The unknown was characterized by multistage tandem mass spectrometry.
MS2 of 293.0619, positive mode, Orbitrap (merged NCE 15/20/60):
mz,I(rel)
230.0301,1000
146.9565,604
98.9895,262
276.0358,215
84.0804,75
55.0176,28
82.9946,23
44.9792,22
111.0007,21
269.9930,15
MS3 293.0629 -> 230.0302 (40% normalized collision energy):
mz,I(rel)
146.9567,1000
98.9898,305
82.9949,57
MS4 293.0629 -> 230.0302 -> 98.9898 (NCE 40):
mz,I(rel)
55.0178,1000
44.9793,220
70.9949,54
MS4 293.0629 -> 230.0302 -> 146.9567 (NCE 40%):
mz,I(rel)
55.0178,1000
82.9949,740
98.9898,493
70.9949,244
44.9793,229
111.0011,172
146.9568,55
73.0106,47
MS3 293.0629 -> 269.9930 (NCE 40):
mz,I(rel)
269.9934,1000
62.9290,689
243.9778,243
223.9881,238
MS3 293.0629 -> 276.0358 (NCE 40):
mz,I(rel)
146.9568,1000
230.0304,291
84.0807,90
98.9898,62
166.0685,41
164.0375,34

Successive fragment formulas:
C10H17N2O4S2+ -(CH5NO2)-> C9H12NO2S2+ -(C5H9N)-> C4H3O2S2+
C10H17N2O4S2+ -(H3N)-> C10H14NO4S2+
So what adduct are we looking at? [M+NH4]+. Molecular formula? C10H13NO4S2. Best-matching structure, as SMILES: O=C(O)C1CCCCN1S(=O)(=O)c1cccs1.
